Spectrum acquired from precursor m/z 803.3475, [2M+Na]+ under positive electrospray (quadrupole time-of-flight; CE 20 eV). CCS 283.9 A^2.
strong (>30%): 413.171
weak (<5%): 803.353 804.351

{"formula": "C21H22N6O2", "rdbe": "14"}
